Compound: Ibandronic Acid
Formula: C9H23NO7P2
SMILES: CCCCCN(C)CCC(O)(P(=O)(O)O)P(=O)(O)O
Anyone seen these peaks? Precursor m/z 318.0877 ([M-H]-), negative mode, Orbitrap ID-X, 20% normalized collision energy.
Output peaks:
Strong at m/z 236.1049 300.0761 318.0868.
Medium at m/z 186.9561 198.9559 282.0659.
Weak at m/z 78.9587 96.9695 142.9300.
